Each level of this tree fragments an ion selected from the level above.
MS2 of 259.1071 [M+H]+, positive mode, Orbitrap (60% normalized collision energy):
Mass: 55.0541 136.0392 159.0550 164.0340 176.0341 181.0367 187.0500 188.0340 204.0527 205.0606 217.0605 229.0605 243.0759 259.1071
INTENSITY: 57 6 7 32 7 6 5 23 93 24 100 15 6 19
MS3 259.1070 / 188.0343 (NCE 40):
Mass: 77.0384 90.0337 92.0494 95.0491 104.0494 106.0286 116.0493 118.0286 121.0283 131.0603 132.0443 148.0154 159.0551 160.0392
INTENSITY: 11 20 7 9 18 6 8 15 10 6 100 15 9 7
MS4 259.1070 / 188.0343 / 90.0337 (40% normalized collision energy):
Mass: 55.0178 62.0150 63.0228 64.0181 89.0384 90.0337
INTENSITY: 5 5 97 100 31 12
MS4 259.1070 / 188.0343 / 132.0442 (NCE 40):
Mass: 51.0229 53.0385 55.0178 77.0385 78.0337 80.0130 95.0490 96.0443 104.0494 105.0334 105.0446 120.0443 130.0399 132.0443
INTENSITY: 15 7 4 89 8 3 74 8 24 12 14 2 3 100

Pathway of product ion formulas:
C14H15N2O3+, minus C4H9N gives C10H6NO3+, minus C2O2 gives C8H6NO+
Which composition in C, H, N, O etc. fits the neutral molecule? C14H14N2O3
Which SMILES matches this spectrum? O=C(O)c1ccc2c(=O)n3c(nc2c1)CCCCC3
